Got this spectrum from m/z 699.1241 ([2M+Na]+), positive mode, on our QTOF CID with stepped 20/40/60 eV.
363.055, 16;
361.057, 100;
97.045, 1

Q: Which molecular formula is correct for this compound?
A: C14H15FN4OS2
Q: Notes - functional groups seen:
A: amide, thioether, benzene ring, aryl fluoride
Q: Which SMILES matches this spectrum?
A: O=C(CSc1nnc(NC2CC2)s1)NCc1ccc(F)cc1
